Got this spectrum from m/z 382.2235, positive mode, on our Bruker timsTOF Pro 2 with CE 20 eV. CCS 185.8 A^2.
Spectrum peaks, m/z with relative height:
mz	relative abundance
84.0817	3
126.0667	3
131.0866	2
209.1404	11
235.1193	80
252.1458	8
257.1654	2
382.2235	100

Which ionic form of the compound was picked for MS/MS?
[M+H]+
Precursor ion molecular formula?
C21H28N5O2+
Diagnostic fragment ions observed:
84.0817 = tetrahydropyridinium (piperidine type)
MolecularFormula:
C21H27N5O2
Exam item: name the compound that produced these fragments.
4-[(4-methoxypyrimidin-2-yl)amino]-N-[(1-phenylcyclopropyl)methyl]piperidine-1-carboxamide
Can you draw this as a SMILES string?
COc1ccnc(NC2CCN(C(=O)NCC3(c4ccccc4)CC3)CC2)n1
